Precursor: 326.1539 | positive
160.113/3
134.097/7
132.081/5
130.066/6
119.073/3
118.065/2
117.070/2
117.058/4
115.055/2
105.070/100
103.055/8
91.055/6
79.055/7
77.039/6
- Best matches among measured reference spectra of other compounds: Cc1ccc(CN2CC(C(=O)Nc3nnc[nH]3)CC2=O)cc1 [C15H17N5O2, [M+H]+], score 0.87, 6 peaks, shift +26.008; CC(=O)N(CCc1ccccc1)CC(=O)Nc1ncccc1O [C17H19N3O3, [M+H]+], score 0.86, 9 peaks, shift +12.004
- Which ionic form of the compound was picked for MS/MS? [M+H]+
- Formula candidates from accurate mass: C15H23N3O3S (+1.9 ppm), C14H25ClFNO4 (+3.1 ppm), C11H25ClN5O2P (+9.8 ppm); 37 CHNOPSFCl formulas within 10 ppm
- Determine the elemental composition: C15H23N3O3S
- Assign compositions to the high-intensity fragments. 134.097 C9H12N+, 105.070 C8H9+, 103.055 C8H7+
- Please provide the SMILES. CC(C)NS(=O)(=O)N1CCCNC(=O)C1Cc1ccccc1
- Instrument: Bruker timsTOF Pro 2
- Collision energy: 60 eV
- CCS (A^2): 171.6
